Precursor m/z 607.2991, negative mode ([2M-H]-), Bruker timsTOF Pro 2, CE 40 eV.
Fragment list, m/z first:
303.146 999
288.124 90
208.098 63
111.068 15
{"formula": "C15H20N4O3", "fragments": "303.146 C15H19N4O3-, 208.098 C11H14NO3-", "rdbe": "8", "smiles": "COc1ccc(CCC(=O)NCc2n[nH]c(C)n2)cc1OC"}
